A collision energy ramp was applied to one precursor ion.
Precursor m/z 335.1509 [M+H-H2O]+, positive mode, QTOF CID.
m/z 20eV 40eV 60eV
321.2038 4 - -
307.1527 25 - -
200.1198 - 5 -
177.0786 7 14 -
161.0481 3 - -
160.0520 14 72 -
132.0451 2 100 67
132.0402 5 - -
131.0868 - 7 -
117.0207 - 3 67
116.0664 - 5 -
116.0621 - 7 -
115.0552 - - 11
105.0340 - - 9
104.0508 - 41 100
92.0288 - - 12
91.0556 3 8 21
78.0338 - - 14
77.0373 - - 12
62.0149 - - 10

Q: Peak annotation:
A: 307.1527 C18H19N4O+, 177.0786 C8H9N4O+, 160.0520 C8H6N3O+, 132.0451 C8H6NO+, 115.0552 C9H7+, 78.0338 C5H4N+, 77.0373 C6H5+
Q: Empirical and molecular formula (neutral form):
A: C19H20N4O3
Q: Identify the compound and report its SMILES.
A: CCC(CNC(=O)c1ccc2c(c1)nnn2C)(C(=O)O)c1ccccc1
Q: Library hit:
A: 2-{[(1-methyl-1H-1,2,3-benzotriazol-5-yl)formamido]methyl}-2-phenylbutanoic acid
